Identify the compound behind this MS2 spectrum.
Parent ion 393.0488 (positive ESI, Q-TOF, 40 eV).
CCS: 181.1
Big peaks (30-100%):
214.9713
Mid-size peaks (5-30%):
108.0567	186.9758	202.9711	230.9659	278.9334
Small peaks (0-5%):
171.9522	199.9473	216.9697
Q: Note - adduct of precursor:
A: [M+H]+
Q: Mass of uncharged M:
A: 392.0405
Q: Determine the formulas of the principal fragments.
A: 278.9334 C8H8BrO4S+; 214.9713 C8H8BrO2+; 202.9711 C7H8BrO2+; 199.9473 C7H5BrO2+; 186.9758 C7H8BrO+; 171.9522 C6H5BrO+; 108.0567 C7H8O+
Q: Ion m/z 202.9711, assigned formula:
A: C7H8BrO2+
Q: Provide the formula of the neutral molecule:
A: C14H21BrN2O4S
Q: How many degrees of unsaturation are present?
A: 5
Q: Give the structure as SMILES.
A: COc1cc(Br)c(S(=O)(=O)N2CCC(N)CC2C)cc1OC
